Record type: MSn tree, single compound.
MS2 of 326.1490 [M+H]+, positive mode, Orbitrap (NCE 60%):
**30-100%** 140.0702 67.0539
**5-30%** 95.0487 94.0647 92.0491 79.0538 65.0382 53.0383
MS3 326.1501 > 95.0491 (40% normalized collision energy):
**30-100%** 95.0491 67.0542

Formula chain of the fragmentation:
C18H20N3O3+ -(C12H13N3O2)-> C6H7O+
FORMULA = C18H19N3O3
SMILES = COc1cccc(Cn2cccc(NC(=O)C3CC=CC3)c2=O)n1
